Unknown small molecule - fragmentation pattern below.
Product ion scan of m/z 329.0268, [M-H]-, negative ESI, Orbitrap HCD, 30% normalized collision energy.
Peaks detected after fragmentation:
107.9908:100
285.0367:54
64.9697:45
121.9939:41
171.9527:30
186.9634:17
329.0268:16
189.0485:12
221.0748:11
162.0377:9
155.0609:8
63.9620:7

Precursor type [M-H]-; M(neutral) = 329.0268 + 1.0073 = 330.0341 Da.
Candidates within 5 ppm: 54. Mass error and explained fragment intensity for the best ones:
C12H14N2O5S2 -1.0 ppm, 100%
C11H12FN4O3PS -3.3 ppm, 83%
C12H12ClFN4O2S -3.9 ppm, 83%
In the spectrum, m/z 171.9527 is attributed to C5H2NO2S2- from C12H14N2O5S2, which C11H12FN4O3PS cannot reproduce.
Most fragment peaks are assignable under C12H14N2O5S2, so it is kept (-1.0 ppm, RDBE 7).
Fragment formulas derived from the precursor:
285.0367 C11H13N2O3S2-, loss of carbon dioxide (CO2)
186.9634 C5H3N2O2S2-, loss of C7H10O3
171.9527 C5H2NO2S2-, loss of C7H11NO3
107.9908 C5H2NS-, loss of C7H11NO5S
64.9697 HO2S-, loss of C12H12N2O3S
Spectrum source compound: COC1(C(=O)O)CCN(S(=O)(=O)c2ccc(C#N)s2)CC1, C12H14N2O5S2.
